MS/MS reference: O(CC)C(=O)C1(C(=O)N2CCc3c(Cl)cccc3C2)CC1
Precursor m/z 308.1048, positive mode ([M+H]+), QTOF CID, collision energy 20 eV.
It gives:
big peaks (30-100%):
262.0638 [C14H13ClNO2+], 141.0553 [C7H9O3+]
mid-size peaks (5-30%):
308.1055 [C16H19ClNO3+], 113.0239 [C5H5O3+], 97.0289 [C5H5O2+]
small peaks (0-5%):
194.0371 [C10H9ClNO+], 166.0423 [C9H9ClN+], 95.0133 [C5H3O2+]
